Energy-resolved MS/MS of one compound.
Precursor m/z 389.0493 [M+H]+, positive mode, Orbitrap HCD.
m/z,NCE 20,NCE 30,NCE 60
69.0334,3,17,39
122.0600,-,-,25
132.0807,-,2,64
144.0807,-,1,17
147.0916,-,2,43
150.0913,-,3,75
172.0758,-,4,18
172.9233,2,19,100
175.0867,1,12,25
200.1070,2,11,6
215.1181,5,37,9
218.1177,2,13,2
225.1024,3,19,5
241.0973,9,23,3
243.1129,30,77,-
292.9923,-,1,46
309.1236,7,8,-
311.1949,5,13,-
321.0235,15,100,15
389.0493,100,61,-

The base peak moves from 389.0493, C18H18BrN2O3+, at the lowest energy to 172.9233, C5H2BrO2+, at the highest.
FORMULA	C18H17BrN2O3
SMILES	C1Cc2ccc(NC(=O)c3ccc(Br)o3)cc2N(C(=O)C2CC2)C1
